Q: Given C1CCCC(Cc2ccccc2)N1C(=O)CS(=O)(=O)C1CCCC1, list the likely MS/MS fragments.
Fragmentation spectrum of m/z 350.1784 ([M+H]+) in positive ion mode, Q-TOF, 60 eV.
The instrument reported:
79.0538 4
84.0804 14
91.0542 100
104.0624 5
105.0698 6
115.0548 23
117.0700 51
126.0916 44
128.0621 8
129.0698 24
130.0773 17
131.0851 11
143.0858 12
CCS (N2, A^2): 178.3
